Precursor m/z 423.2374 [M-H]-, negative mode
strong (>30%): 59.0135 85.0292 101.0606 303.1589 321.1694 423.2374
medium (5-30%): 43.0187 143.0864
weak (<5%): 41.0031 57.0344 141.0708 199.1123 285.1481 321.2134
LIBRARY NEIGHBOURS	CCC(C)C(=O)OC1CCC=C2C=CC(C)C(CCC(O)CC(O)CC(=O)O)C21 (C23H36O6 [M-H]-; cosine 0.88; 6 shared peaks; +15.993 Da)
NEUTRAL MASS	424.2461
CANDIDATE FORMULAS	C17H29FN10O2 (-2.9 ppm), C23H36O7 (-3.4 ppm), C19H41ClN4S2 (-3.4 ppm); 33 CHNOPSFCl formulas within 5 ppm
FORMULA	C23H36O7
PRECURSOR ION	C23H35O7-
FRAGMENTS	321.1694 C18H25O5-, 303.1589 C18H23O4-, 101.0606 C5H9O2-, 85.0292 C4H5O2-, 59.0135 C2H3O2-
RDBE	6
CLASS	Organic acids and derivatives > Hydroxy acids and derivatives > Medium-chain hydroxy acids and derivatives
SMILES	CCC(C)C(=O)OC1CC(O)C=C2C=CC(C)C(CCC(O)CC(O)CC(=O)O)C21
NAME	pravastatin
MAIN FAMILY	Trichocomaceae
INSTRUMENT	Orbitrap ID-X, MSn scans merged into one pseudo-MS2
COLLISION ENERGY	merged NCE 20/30/40/60
